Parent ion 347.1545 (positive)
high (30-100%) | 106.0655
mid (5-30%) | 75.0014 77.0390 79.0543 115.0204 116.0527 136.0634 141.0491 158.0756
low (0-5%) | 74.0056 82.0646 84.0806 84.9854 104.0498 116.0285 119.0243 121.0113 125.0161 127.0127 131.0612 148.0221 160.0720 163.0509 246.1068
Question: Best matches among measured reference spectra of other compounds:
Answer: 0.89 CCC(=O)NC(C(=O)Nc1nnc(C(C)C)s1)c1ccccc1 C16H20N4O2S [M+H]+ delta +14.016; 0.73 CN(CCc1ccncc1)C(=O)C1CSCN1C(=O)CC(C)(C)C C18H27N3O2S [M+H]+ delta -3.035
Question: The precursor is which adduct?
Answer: [M+H]+
Question: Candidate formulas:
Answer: C14H29ClFO4P (-1.1 ppm), C15H29Cl2FO3 (-1.6 ppm), C14H20F6N2O (-2.2 ppm), C17H22N4O2S (+2.5 ppm), C21H24ClFO (-7.9 ppm); 69 CHNOPSFCl formulas within 10 ppm
Question: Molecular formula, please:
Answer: C17H22N4O2S
Question: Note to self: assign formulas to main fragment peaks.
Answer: 158.0756 C6H12N3S+; 141.0491 C6H9N2S+; 106.0655 C7H8N+; 79.0543 C6H7+; 77.0390 C6H5+
Question: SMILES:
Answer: c1(C(NC(=O)CC)C(=O)Nc2nnc(CC(C)C)s2)ccccc1
Question: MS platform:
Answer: Bruker timsTOF Pro 2
Question: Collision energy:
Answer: 60 eV
Question: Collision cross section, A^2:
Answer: 188.6
